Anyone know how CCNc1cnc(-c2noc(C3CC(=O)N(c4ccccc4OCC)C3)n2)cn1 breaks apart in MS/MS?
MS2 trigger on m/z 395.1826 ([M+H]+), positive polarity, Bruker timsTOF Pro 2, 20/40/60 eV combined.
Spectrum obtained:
164.094 100 C7H10N5+
395.183 58 C20H23N6O3+
150.092 28 C9H12NO+
148.076 22 C9H10NO+
120.045 19 C7H6NO+
95.061 16 C5H7N2+
176.071 15 C10H10NO2+
232.098 14
122.062 11 C7H8NO+
135.067 8
204.103 8 C12H14NO2+
204.066 7
176.108 6 C11H14NO+
77.039 6 C6H5+
158.061 5 C10H8NO+
117.058 5 C8H7N+
160.076 4 C10H10NO+
186.056 4 C11H8NO2+
131.050 3 C9H7O+
130.065 3 C9H8N+
